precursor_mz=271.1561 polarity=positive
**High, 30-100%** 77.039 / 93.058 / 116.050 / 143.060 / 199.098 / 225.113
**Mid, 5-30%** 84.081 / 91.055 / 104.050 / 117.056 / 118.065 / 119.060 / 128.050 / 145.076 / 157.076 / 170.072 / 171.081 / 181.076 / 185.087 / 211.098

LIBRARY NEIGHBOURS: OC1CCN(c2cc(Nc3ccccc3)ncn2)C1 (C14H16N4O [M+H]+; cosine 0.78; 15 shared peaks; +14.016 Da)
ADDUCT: [M+H]+
FORMULA: C15H18N4O
PRECURSOR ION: C15H19N4O+
FRAGMENTS: 225.113 C13H13N4+; 199.098 C11H11N4+; 143.060 C9H7N2+; 93.058 C6H7N+; 77.039 C6H5+
DIAGNOSTIC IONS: 84.081 = tetrahydropyridinium (piperidine type); 77.039 = phenyl
SMILES: OC1CCCN(c2cc(Nc3ccccc3)ncn2)C1
INSTRUMENT: Bruker timsTOF Pro 2
COLLISION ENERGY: 60 eV
CCS: 165.9
